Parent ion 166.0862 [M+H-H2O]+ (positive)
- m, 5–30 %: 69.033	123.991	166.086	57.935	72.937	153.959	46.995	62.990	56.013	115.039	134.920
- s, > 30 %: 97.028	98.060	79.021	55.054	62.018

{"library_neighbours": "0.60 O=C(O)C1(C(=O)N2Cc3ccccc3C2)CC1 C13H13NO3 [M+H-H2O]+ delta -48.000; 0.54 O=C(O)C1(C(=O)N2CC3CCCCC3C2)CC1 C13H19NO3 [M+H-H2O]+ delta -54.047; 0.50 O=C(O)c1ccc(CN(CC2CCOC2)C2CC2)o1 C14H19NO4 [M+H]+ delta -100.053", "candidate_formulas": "C9H13NO3 (-0.3 ppm), C7H15F2NS (+0.9 ppm), C4H14ClN5O (+4.4 ppm)", "formula": "C9H13NO3", "fragments": "98.060 C5H8NO+; 97.028 C5H5O2+; 69.033 C4H5O+; 56.013 C2H2NO+; 55.054 C4H7+", "smiles": "C1CCCN1C(=O)C1(C(=O)O)CC1", "instrument": "Orbitrap ID-X, MSn scans merged into one pseudo-MS2", "collision_energy": "merged NCE 20/30/40/60"}
